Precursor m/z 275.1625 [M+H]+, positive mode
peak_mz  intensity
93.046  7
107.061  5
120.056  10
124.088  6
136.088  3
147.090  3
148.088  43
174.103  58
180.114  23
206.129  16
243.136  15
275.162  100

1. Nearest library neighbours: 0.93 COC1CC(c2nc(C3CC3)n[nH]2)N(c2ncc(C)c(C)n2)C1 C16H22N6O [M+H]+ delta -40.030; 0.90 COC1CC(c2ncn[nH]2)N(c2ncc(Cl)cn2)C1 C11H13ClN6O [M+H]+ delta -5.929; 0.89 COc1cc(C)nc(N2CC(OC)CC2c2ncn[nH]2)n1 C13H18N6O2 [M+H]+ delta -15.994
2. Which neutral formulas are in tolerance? C12H23ClN4O (-3.0 ppm), C13H18N6O (+3.7 ppm), C8H18F4N6 (+8.4 ppm); 14 CHNOPSFCl formulas within 10 ppm
3. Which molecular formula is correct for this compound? C13H18N6O
4. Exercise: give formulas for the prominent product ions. 180.114 C9H14N3O+; 174.103 C10H12N3+; 148.088 C8H10N3+
5. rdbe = 8
6. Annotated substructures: methoxy, pyrrolidine, pyrimidine
7. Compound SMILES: COC1CC(c2ncn[nH]2)N(c2ncc(C)c(C)n2)C1
8. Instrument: Bruker timsTOF Pro 2
9. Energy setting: stepped 20/40/60 eV
10. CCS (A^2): 161.8
